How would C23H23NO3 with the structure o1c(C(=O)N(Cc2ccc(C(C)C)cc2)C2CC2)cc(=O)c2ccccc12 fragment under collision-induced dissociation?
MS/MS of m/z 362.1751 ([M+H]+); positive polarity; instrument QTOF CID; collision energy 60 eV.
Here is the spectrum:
91.0548:424[C7H7+] 105.0704:999[C8H9+] 117.0706:372[C9H9+] 118.0779:274[C9H10+] 121.0290:241 130.0658:362 133.1020:256[C10H13+] 147.0449:510[C9H7O2+]
